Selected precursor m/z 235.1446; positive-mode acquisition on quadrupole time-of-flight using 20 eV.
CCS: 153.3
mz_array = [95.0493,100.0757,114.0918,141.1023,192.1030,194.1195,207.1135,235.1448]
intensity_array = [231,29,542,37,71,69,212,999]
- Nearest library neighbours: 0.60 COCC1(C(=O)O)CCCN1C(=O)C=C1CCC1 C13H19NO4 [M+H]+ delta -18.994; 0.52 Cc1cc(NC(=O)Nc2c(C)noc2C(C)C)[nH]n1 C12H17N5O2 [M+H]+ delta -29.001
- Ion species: [M+H-CH3OH]+
- Formula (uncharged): C14H22N2O3
- Output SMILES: CNC(=O)C1(COC)CCCN1C(=O)C=C1CCC1
- Which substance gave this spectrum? 1-(2-cyclobutylideneacetyl)-2-(methoxymethyl)-N-methylpyrrolidine-2-carboxamide
